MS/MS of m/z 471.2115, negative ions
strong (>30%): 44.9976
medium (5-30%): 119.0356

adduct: [M+HCOO]-
candidate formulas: C22H29F3N2O3 (+0.6 ppm), C20H31F5N2S (+1.1 ppm), C20H26N8O3 (+1.2 ppm), C20H40ClO3PS (+2.0 ppm), C17H30ClF3N6O (+2.6 ppm); 54 CHNOPSFCl formulas within 5 ppm
formula: C20H26N8O3
smiles: CCn1nnc2c(N3CCN(C(=O)NCc4ccc(OC)c(OC)c4)CC3)ncnc21
instrument: Orbitrap ID-X
collision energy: NCE 60%
